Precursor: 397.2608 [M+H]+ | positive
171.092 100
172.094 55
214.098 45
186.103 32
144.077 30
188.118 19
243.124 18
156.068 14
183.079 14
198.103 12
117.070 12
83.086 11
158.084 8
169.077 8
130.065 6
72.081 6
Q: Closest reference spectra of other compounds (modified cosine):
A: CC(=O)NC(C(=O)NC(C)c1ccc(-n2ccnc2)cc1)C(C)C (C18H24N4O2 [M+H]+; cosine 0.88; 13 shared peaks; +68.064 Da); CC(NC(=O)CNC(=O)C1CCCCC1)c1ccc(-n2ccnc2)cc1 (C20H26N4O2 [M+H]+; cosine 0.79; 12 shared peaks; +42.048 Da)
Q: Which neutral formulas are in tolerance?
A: C23H32N4O2 (+2.5 ppm), C19H40O6S (-2.6 ppm), C19H38ClFN2O3 (-5.0 ppm), C20H36N4O2S (-6.0 ppm), C16H29FN10O (+6.4 ppm); 44 CHNOPSFCl formulas within 10 ppm
Q: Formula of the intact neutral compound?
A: C23H32N4O2
Q: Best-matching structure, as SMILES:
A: CC(NC(=O)C(NC(=O)C1CCCCC1)C(C)C)c1ccc(-n2ccnc2)cc1
Q: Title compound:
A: 2-(cyclohexylformamido)-N-{1-[4-(1H-imidazol-1-yl)phenyl]ethyl}-3-methylbutanamide
Q: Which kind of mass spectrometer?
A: Bruker timsTOF Pro 2
Q: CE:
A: 60 eV
Q: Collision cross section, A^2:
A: 210.5
